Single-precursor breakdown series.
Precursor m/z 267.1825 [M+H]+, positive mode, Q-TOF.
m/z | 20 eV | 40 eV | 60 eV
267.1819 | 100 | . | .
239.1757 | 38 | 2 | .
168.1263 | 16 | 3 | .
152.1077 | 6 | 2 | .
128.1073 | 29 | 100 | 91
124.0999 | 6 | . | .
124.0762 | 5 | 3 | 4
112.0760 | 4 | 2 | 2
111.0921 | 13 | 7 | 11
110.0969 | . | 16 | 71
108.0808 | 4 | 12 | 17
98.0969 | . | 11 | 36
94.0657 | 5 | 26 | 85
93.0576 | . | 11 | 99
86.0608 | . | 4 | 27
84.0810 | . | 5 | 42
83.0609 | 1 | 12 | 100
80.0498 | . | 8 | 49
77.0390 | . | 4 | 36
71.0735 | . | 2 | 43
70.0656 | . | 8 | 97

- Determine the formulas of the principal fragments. 128.1073 C7H14NO+, 110.0969 C7H12N+, 108.0808 C7H10N+, 98.0969 C6H12N+, 94.0657 C6H8N+, 93.0576 C6H7N+, 86.0608 C4H8NO+, 84.0810 C5H10N+
- What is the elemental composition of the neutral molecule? C13H22N4O2
- Identify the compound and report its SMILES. C1OCCC1n1cc(CN2CC(C)OC(C)C2)nn1
- Common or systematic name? (2R,6S)-2,6-dimethyl-4-({1-[(3R)-oxolan-3-yl]-1H-1,2,3-triazol-4-yl}methyl)morpholine
